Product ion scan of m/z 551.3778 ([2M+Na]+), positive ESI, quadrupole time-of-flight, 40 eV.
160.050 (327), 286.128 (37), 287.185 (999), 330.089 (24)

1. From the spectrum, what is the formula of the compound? C14H24N4O
2. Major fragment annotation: 287.185 C14H24N4NaO+; 160.050 C8H6N3O+
3. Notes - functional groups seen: urea; pyrazole
4. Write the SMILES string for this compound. CC(C)N(CC1CCC1)C(=O)NCCn1cccn1
